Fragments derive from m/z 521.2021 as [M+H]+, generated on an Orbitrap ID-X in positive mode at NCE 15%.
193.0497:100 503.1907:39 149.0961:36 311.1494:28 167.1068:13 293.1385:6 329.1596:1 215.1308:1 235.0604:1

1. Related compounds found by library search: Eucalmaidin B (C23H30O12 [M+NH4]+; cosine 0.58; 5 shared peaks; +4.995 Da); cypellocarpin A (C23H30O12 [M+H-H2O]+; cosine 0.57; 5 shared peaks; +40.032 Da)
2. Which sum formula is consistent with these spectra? C26H32O11
3. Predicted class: Lipids and lipid-like molecules > Saccharolipids
4. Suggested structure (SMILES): Cc1cc(=O)c2c(O)cc(OC3OC(COC(=O)C4=CCC(C(C)(C)O)CC4)C(O)C(O)C3O)cc2o1
5. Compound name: cypellocarpin C
6. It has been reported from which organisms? Eucalyptus cypellocarpa, Eucalyptus camaldulensis, Eucalyptus globulus
